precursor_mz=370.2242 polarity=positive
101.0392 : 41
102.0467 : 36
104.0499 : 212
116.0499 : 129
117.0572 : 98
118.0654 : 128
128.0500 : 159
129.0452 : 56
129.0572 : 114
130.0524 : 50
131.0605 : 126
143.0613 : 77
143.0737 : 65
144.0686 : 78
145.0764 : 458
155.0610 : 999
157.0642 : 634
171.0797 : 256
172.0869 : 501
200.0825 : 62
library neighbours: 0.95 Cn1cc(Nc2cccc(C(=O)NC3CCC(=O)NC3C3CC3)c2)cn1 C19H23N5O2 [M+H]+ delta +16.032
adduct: [M+H]+
candidate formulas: C20H27N5O2 (+1.2 ppm), C14H29F2N5O4 (-5.0 ppm), C17H33F2NO3S (+5.4 ppm), C15H25F2N9 (-8.6 ppm); 34 CHNOPSFCl formulas within 10 ppm
formula: C20H27N5O2
fragments: 172.0869 C10H10N3+, 157.0642 C11H9O+, 155.0610 C10H7N2+
groups: amide; tertiary amine; aniline nitrogen; benzene ring; morpholine; pyrrolidine; pyrazole
smiles: CC1C(N2CCOCC2)CCN1C(=O)c1cccc(Nc2cnn(C)c2)c1
instrument: Bruker timsTOF Pro 2
collision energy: 60 eV
ccs: 188.7
